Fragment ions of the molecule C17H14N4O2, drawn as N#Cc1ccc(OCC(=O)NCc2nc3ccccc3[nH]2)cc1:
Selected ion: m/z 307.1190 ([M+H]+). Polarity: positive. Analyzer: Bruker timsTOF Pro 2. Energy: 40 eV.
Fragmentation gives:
- 131.0608, int 100 = C8H7N2+
- 146.0717, int 21 = C8H8N3+
- 158.0479, int 11 = C9H6N2O+
- 104.0498, int 9 = C7H6N+
- 119.0609, int 4 = C7H7N2+
- 77.0386, int 2 = C6H5+
